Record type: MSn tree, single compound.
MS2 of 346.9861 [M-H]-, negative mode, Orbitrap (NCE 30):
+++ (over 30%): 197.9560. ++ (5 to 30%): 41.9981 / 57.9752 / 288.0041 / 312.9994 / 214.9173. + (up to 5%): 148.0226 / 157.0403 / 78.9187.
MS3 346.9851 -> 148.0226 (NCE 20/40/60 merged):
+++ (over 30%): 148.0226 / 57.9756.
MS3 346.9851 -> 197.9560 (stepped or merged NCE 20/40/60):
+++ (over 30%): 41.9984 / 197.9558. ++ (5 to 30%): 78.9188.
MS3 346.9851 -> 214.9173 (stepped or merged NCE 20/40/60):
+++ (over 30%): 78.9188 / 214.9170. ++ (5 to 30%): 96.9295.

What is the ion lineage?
C15H12BrN2OS- -(C7H6BrNO)-> C8H6NS-
C15H12BrN2OS- -(C8H7NS)-> C7H5BrNO-
formula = C15H13BrN2OS
smiles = O=C(NC(=S)NCc1ccccc1)c1ccc(Br)cc1
